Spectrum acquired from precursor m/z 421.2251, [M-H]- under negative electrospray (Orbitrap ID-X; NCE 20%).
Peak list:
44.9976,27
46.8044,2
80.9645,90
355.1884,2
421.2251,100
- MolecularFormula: C20H38O7S
- Major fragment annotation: 44.9976 CHO2-
- What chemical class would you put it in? Lipids and lipid-like molecules > Fatty Acyls > Fatty acid esters
- Write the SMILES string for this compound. CCCCC(CC)COC(=O)CC(C(=O)OCC(CC)CCCC)S(=O)(=O)O
- What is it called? Docusate
